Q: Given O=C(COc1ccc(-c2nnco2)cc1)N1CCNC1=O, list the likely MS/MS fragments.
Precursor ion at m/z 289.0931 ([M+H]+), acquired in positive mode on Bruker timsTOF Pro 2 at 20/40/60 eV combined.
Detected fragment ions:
| m/z | rel. int. |
|---|---|
| 93.034 | 6 |
| 99.056 | 11 |
| 121.029 | 39 |
| 127.051 | 100 |
| 163.051 | 43 |
| 289.094 | 19 |
